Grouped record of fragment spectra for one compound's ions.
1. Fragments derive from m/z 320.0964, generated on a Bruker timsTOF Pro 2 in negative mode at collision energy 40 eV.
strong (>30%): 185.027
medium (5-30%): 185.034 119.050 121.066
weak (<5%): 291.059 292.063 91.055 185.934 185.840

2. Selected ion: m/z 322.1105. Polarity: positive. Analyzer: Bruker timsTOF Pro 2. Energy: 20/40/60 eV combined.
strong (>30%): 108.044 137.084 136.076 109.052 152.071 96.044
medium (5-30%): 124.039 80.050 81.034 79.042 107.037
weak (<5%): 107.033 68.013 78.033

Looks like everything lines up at 321.1037 from 320.0964 as [M-H]-; 321.1032 from 322.1105 as [M+H]+ neutral.
formula: C16H19NO4S
fragments: from the [M-H]- precursor, 292.063 C14H14NO4S-; 291.059 C14H13NO4S-; 185.027 C8H9O3S-; 121.066 C8H9O-; 119.050 C8H7O-
smiles: CCOc1ccc(NS(=O)(=O)c2cc(C)ccc2OC)cc1
name: N-(4-ethoxyphenyl)-2-methoxy-5-methylbenzene-1-sulfonamide
